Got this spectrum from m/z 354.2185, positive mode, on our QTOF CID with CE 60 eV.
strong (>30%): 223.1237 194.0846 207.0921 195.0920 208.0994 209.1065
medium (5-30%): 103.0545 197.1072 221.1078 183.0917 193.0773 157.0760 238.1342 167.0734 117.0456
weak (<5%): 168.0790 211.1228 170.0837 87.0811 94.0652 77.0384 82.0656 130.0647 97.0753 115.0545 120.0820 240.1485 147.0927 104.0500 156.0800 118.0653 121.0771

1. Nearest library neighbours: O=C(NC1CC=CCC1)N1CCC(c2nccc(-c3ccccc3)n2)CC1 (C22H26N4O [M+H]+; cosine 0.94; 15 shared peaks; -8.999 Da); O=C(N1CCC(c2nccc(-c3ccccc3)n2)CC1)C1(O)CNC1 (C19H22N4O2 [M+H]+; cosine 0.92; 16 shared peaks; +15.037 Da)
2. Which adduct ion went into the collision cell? [M+H]+
3. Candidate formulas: C21H27N3O2 (+2.5 ppm), C13H31N5O4S (+4.4 ppm), C16H27F4N3O (+6.2 ppm); 30 CHNOPSFCl formulas within 10 ppm
4. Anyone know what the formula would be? C21H27N3O2
5. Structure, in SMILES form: CCCC(OC)C(=O)N1CCC(c2nccc(-c3ccccc3)n2)CC1
